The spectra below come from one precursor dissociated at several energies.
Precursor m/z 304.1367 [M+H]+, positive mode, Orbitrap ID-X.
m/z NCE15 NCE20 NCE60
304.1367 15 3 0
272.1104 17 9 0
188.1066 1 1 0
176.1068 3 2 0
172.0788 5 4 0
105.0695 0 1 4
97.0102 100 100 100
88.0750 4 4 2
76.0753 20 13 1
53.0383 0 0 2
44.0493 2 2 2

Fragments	272.1104 C16H18NOS+, 97.0102 C5H5S+, 76.0753 C3H10NO+
Formula	C17H21NO2S
Smiles	c1cscc1CN(CCOC)C(=O)CCc1ccccc1
